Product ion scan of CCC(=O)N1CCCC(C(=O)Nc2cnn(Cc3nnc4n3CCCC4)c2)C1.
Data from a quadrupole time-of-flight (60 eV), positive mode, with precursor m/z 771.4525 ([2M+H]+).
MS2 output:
386.230 : 1.000 [C19H28N7O2+] | 330.204 : 0.286 [C16H24N7O+] | 219.136 : 0.260 [C10H15N6+] | 136.088 : 0.161 [C7H10N3+].
